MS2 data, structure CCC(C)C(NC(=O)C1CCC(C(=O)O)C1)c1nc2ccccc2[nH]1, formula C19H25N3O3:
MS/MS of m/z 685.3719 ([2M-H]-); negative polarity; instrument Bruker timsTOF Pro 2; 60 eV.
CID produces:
strong (>30%): 202.1346 [C12H16N3-] 342.1841 [C19H24N3O3-]
medium (5-30%): 138.0559 [C7H8NO2-] 156.0665 [C7H10NO3-] 324.1701 [C19H22N3O2-]
weak (<5%): 185.1076 [C12H13N2-] 203.1422
